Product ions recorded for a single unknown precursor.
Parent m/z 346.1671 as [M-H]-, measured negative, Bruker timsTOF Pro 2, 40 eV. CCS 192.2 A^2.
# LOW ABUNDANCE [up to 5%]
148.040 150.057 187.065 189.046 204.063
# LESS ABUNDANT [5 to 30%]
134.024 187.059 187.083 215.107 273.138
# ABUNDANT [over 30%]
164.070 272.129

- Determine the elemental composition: C19H25NO5
- Proposed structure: c1(OC)ccc(CN(C)C(=O)C2(C(=O)O)CC3(CCC3)C2)c(OC)c1
- What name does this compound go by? 2-{[(2,4-dimethoxyphenyl)methyl](methyl)carbamoyl}spiro[3.3]heptane-2-carboxylic acid
